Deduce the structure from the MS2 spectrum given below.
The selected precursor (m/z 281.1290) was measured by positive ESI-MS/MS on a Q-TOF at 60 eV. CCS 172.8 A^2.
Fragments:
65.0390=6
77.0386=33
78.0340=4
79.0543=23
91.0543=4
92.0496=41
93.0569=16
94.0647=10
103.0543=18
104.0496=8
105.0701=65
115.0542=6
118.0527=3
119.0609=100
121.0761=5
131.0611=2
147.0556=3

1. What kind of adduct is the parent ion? [M+H]+
2. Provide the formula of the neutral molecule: C17H16N2O2
3. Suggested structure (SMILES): Cc1cccc2c1CC(C(=O)N1Cc3cccnc3C1)O2
4. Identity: 6-(4-methyl-2,3-dihydro-1-benzofuran-2-carbonyl)-5H,6H,7H-pyrrolo[3,4-b]pyridine
